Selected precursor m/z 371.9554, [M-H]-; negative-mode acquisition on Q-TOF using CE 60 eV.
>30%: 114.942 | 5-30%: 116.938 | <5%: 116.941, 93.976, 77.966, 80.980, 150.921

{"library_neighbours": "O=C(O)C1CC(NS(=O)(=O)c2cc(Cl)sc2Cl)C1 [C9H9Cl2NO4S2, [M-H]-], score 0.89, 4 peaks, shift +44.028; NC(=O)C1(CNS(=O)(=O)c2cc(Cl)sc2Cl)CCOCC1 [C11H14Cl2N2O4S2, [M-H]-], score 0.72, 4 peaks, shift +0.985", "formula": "C11H13Cl2NO5S2", "fragments": "114.942 C4ClS-", "groups": "carboxylic acid; sulfonamide; thiophene; aryl chloride", "smiles": "C1(CC(NS(=O)(=O)c2cc(Cl)sc2Cl)C(=O)O)CCOC1"}
